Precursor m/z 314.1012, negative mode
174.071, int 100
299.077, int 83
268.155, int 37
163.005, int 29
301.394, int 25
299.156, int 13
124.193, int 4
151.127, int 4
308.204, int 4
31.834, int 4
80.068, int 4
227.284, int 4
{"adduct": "[M-H]-", "neutral_mass": "315.1082", "candidate_formulas": "C10H22NO8P (+0.5 ppm), C15H16F3NO3 (+0.8 ppm), C12H21Cl2F2N3 (+1.3 ppm), C18H15F2NO2 (+4.4 ppm), C18H21NS2 (-9.7 ppm); 47 CHNOPSFCl formulas within 10 ppm", "formula": "C15H16F3NO3", "precursor_ion": "C15H15F3NO3-", "fragments": "299.077 C14H12F3NO3-", "smiles": "COc1ccc2c(c1)C1(CCO2)CC1C(=O)NCC(F)(F)F", "instrument": "Bruker timsTOF Pro 2", "collision_energy": "stepped 20/40/60 eV", "ccs": "176.9"}
